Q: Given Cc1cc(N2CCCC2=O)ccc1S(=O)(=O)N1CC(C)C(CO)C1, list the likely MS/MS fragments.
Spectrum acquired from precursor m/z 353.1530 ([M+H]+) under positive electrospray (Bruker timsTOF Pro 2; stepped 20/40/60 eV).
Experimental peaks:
Product m/z	Abund
91.055	101
98.097	111
106.066	107
114.092	149
117.063	108
118.065	133
129.070	75
131.077	162
146.097	255
174.092	999
190.087	335
238.054	572
353.154	788
